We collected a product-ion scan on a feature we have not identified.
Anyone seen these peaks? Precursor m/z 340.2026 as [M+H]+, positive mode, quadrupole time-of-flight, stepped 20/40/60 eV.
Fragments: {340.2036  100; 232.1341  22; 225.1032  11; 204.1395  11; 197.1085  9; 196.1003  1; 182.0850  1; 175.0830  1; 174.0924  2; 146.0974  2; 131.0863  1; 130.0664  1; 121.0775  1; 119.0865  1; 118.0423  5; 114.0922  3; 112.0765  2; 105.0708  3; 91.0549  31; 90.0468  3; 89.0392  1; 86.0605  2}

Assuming [M+H]+, subtracting the adduct gives 340.2026 - 1.0073 = 339.1953 Da for the neutral.
Note: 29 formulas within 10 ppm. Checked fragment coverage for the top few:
C17H26FN3O3 -1.5 ppm, 79%
C20H25N3O2 +1.9 ppm, 98%
C18H30NO3P -3.0 ppm, 78%
C15H26ClN7 +4.4 ppm, 82%
C13H22FN9O +6.5 ppm, 91%
The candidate C20H25N3O2 wins on explained fragment intensity; error +1.9 ppm, RDBE 10.
Explaining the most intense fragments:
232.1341 C14H18NO2+, loss of C6H8N2
225.1032 C14H13N2O+, loss of C6H13NO
204.1395 C13H18NO+, loss of C7H8N2O
197.1085 C13H13N2+, loss of C7H13NO2
114.0922 C6H12NO+, loss of C14H14N2O
91.0549 C7H7+, loss of C13H19N3O2; benzyl/tropylium
90.0468 C7H6+, loss of C13H20N3O2
Fragment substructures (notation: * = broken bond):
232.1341 *Cc1ccc(C(=O)N2CC(C)OC(C)C2)cc1
225.1032 *C(=O)c1ccc(CNc2cc(C)ccn2)cc1
197.1085 *c1ccc(CNc2cc(C)ccn2)cc1
114.0922 *N1CC(C)OC(C)C1
These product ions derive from Cc1ccnc(NCc2ccc(C(=O)N3CC(C)OC(C)C3)cc2)c1, molecular formula C20H25N3O2.
